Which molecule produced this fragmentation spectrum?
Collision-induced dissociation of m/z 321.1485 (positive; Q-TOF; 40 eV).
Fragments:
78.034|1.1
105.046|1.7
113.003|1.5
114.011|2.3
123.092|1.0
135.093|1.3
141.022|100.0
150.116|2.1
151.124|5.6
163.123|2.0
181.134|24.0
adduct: [M+H]+
formula: C16H21ClN4O
groups: aniline nitrogen, pyridine, pyrazole, aryl chloride
smiles: n1(C)nc(C)c(C2OCCC2CNc2ccncc2Cl)c1C
